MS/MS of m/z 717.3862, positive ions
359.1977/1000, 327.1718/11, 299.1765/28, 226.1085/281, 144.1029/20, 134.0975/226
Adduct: [2M+H]+
Neutral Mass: 358.1893
Formula: C20H26N2O4
Smiles: COC(=O)C1CCCCN1C(=O)C1CC(=O)N(c2cccc(C)c2C)C1
Instrument: Bruker timsTOF Pro 2
Collision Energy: stepped 20/40/60 eV
Ccs: 269.8
